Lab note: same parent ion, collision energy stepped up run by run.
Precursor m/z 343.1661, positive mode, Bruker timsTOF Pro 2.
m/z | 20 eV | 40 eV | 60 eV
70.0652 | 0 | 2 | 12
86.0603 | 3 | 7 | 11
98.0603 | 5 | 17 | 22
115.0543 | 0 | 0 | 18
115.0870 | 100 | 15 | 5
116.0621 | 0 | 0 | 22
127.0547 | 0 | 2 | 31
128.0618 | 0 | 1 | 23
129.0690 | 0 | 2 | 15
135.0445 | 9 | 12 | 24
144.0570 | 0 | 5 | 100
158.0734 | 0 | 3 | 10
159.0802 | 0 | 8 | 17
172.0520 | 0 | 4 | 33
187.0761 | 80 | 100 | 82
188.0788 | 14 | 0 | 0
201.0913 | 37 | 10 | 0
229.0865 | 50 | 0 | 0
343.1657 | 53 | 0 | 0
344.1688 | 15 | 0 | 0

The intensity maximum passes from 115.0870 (C5H11N2O+) at low energy to 144.0570 (C10H8O+) at high energy.
1. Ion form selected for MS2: [M+H]+
2. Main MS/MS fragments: 229.0865 C14H13O3+; 201.0913 C13H13O2+; 187.0761 C12H11O2+; 172.0520 C11H8O2+; 159.0802 C11H11O+; 158.0734 C11H10O+; 144.0570 C10H8O+; 135.0445 C8H7O2+
3. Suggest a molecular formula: C19H22N2O4
4. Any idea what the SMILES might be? c1(OC)ccc(-c2ccc(CCC(=O)N3CCC(C(N)=O)C3)o2)cc1
